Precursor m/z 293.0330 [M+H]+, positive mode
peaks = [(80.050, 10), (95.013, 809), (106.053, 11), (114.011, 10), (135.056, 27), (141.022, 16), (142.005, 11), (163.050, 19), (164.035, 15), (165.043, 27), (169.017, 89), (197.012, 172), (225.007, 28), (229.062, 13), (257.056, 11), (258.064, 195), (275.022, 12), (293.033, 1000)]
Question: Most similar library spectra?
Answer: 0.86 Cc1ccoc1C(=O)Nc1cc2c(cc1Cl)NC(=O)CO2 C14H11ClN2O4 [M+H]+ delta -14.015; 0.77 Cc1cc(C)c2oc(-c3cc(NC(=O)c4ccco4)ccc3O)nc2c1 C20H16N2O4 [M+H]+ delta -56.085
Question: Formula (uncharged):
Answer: C13H9ClN2O4
Question: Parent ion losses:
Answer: Cl (a chlorine radical) to 258.064
Question: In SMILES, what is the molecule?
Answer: O=C1COc2cc(NC(=O)c3ccco3)c(Cl)cc2N1
Question: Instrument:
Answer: Bruker timsTOF Pro 2
Question: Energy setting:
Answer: 20/40/60 eV combined
Question: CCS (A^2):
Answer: 162.5
